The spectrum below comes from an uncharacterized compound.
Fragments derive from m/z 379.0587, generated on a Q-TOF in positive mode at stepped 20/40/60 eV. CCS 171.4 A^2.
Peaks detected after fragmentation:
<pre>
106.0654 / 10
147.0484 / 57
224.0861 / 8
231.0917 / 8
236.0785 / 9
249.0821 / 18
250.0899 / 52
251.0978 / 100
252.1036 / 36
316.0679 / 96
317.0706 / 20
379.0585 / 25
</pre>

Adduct [M+H]+ -> M = 379.0587 - 1.0073 = 378.0514 Da
Taking C17H15FN2O3S2 from the 196 candidates at 10 ppm (+1.6 ppm error, RDBE 11).
Can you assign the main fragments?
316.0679 C16H13FN2O2S+, loss of CH3OS
106.0654 C7H8N+, loss of C10H8FNO3S2
Structural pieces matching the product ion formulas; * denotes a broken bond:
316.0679 *Cc1cccc(NS(=O)(=O)c2ccc(F)c3ncccc23)c1
106.0654 *Cc1cccc(N*)c1
These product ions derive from CS(=O)Cc1cccc(NS(=O)(=O)c2ccc(F)c3ncccc23)c1, molecular formula C17H15FN2O3S2.
FYI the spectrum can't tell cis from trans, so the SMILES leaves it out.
